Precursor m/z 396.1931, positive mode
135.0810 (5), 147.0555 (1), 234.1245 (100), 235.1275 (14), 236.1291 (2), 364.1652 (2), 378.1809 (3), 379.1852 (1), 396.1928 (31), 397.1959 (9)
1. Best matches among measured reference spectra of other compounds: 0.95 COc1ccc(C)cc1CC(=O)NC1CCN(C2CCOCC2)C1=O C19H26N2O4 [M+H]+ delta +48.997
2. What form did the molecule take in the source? [M+H]+
3. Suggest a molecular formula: C22H25N3O4
4. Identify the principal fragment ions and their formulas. 378.1809 C22H24N3O3+; 234.1245 C12H16N3O2+; 135.0810 C9H11O+
5. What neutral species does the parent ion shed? H2O (water) to 378.1809
6. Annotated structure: COCCN(Cc1nc2ccccc2c(=O)[nH]1)C(=O)Cc1cc(C)ccc1OC
7. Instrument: Bruker timsTOF Pro 2
8. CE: 20 eV
9. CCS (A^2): 186.6
